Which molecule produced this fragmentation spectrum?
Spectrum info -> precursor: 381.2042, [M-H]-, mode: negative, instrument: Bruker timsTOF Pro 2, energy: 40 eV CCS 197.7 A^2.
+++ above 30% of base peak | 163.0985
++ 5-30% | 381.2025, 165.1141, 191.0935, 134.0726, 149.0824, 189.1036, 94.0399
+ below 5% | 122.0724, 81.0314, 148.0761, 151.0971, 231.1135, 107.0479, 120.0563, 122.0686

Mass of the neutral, [M-H]- basis: 381.2042 + 1.0073 = 382.2115 Da
Neutral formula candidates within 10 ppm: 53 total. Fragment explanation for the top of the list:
C20H26N6O2 -0.6 ppm, 100%
C19H30N2O6 +2.9 ppm, 100%
C17H27FN6O3 -3.6 ppm, 100%
C18H31N4O3P -5.0 ppm, 100%
Fragment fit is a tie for C20H26N6O2 and C19H30N2O6. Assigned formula C20H26N6O2 (-0.6 ppm, RDBE 11).
MS2 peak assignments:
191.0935 C9H11N4O-, loss of C11H14N2O
165.1141 C8H13N4-, loss of C12H12N2O2
163.0985 C8H11N4-, loss of C12H14N2O2
149.0824 C7H9N4-, loss of C13H16N2O2
134.0726 C7H8N3-, loss of C13H17N3O2
For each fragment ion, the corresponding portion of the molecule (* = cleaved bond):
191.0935 *C(=O)CN1CCCCC1c1nc[nH]n1
165.1141 *CN1CCCCC1c1nc[nH]n1
163.0985 *CN1CCCCC1c1nc[nH]n1
149.0824 *N1CCCCC1c1nc[nH]n1
Correct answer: O=C(CN1CCCCC1c1nc[nH]n1)NCc1cccc(C(=O)NC2CC2)c1 with formula C20H26N6O2
